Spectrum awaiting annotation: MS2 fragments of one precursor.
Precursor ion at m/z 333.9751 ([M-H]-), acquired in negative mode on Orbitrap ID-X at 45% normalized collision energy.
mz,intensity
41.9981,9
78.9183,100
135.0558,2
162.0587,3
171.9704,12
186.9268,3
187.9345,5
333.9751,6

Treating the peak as [M-H]- leaves a neutral of 333.9751 + 1.0073 = 334.9824 Da.
Elemental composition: C11H14BrNO4S, -0.9 ppm, RDBE 5.
Fragment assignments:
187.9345 C5H3BrNO2-, loss of C6H10O2S
186.9268 C5H2BrNO2-, loss of C6H11O2S
171.9704 C5H2NO4S-, loss of C6H11Br
162.0587 C6H12NO2S-, loss of C5HBrO2
78.9183 Br-, loss of C11H13NO4S; bromide
41.9981 CNO-, loss of C10H13BrO3S; cyanate
The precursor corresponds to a C11H14BrNO4S species with structure O=S(=O)(NC(=O)c1coc(Br)c1)C1CCCCC1.
